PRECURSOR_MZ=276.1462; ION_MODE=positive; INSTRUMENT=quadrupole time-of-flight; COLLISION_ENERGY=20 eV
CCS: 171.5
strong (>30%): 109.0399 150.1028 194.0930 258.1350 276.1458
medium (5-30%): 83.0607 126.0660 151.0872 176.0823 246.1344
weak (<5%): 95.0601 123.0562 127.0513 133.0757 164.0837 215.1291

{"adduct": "[M+H]+", "neutral_losses": "H2O (water) to 258.1350, CH2O (formaldehyde) to 246.1344", "formula": "C13H17N5O2", "smiles": "Cn1cc(C2OCCC2NC(=O)c2cncn2C)cn1"}
